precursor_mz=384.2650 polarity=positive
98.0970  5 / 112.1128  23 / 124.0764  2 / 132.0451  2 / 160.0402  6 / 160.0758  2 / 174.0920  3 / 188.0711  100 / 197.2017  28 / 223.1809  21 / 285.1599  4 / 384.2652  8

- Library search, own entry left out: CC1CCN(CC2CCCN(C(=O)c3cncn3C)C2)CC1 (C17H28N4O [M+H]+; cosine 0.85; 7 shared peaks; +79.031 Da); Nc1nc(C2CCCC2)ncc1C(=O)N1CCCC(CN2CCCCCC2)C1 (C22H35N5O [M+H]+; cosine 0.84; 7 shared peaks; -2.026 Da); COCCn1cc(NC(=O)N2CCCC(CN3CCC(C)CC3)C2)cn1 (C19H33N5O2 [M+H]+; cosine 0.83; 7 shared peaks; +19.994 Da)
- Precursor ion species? [M+H]+
- neutral_monoisotopic_mass: 383.2573
- Which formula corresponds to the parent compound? C23H33N3O2
- Substructures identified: amide, tertiary amine, benzene ring, indole, piperidine
- Best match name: 2-{3-[(azepan-1-yl)methyl]piperidine-1-carbonyl}-6-ethoxy-1H-indole
- In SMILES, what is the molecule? CCOc1ccc2cc(C(=O)N3CCCC(CN4CCCCCC4)C3)[nH]c2c1
- Which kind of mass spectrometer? Bruker timsTOF Pro 2
- Which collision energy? 40 eV
- Collision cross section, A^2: 200.7
